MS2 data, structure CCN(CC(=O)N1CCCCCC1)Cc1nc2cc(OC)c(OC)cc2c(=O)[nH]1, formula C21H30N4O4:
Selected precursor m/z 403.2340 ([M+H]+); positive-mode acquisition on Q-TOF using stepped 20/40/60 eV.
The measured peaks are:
LARGE (over 30%) at m/z 219.077 [C11H11N2O3+]; 276.135 [C14H18N3O3+]; 403.236 [C21H31N4O4+].
MEDIUM (5 to 30%) at m/z 112.113 [C7H14N+]; 189.067 [C10H9N2O2+]; 190.052; 192.067; 197.166 [C11H21N2O+].
SMALL (up to 5%) at m/z 72.081 [C4H10N+]; 98.097 [C6H12N+]; 100.113 [C6H14N+]; 304.130 [C15H18N3O4+].
